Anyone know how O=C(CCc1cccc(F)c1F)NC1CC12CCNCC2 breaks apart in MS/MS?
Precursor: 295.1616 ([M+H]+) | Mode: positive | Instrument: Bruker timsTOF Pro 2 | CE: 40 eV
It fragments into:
[79.0551, 4]
[81.0705, 9]
[82.0655, 9]
[91.0549, 4]
[93.0703, 8]
[95.0737, 6]
[98.0971, 21]
[101.0394, 8]
[110.0971, 96]
[121.0452, 8]
[127.0361, 6]
[141.0521, 100]
